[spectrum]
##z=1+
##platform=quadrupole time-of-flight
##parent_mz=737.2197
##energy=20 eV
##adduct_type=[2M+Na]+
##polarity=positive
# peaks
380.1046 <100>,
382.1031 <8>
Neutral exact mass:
357.1147
Formula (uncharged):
C18H19N3O3S
Rings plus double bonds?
11
